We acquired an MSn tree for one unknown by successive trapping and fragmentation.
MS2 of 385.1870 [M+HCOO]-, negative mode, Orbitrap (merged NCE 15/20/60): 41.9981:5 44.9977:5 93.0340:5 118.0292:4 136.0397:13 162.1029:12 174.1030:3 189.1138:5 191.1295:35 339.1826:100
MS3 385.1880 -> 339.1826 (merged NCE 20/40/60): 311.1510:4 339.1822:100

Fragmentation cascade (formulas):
C20H25N4O4- -(CH2O2)-> C19H23N4O2-
1. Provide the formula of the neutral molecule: C19H24N4O2
2. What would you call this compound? 4-(5-CYCLOPROPYL-4H-1,2,4-TRIAZOL-3-YL)-1-(2-ETHOXYBENZOYL)PIPERIDINE
3. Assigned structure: CCOc1ccccc1C(=O)N1CCC(c2nc(C3CC3)n[nH]2)CC1
